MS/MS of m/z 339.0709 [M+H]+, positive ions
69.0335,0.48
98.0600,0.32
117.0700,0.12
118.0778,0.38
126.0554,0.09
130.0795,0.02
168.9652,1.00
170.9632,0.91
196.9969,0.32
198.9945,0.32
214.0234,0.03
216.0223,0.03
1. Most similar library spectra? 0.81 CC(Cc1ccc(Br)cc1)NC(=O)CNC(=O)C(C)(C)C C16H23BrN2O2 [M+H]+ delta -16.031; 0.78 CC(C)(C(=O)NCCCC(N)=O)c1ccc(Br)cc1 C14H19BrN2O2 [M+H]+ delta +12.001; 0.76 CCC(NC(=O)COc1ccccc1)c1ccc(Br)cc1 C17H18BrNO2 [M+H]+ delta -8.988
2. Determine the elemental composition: C15H19BrN2O2
3. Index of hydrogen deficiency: 7
4. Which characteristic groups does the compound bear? amide, benzene ring, aryl bromide
5. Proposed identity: N-[1-(4-bromophenyl)propan-2-yl]-2-(cyclopropylformamido)acetamide
6. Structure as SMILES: CC(Cc1ccc(Br)cc1)NC(=O)CNC(=O)C1CC1
7. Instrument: Bruker timsTOF Pro 2
8. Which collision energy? 40 eV
9. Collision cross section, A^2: 166.9
